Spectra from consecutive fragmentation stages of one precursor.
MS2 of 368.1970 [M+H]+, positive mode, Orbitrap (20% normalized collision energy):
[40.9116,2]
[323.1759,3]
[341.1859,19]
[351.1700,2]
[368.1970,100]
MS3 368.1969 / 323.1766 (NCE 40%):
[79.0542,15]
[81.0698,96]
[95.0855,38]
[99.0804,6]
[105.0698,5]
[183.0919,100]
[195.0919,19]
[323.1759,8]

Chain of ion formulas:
C21H26N3O3+, minus CH3NO gives C20H23N2O2+
FORMULA: C21H25N3O3
SMILES: Cc1nc(C)c(-c2ccc(C3CCC(CC(=O)O)CC3)cc2)nc1C(N)=O
